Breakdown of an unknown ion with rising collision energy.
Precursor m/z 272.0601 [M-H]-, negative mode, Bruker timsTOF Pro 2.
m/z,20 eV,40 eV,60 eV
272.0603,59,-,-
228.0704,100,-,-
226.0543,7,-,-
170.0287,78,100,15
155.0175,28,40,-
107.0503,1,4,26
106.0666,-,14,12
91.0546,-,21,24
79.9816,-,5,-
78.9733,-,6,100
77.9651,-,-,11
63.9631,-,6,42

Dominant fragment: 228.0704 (C10H14NO3S-) at low energy, 78.9733 (HNO2S-) at high energy.
1. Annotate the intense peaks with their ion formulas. 228.0704 C10H14NO3S-, 170.0287 C7H8NO2S-, 155.0175 C7H7O2S-, 107.0503 C7H7O-, 91.0546 C7H7-, 78.9733 HNO2S-, 77.9651 NO2S-, 63.9631 O2S-
2. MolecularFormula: C11H15NO5S
3. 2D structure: N(CC(C)O)S(=O)(=O)c1cc(C(=O)O)ccc1C
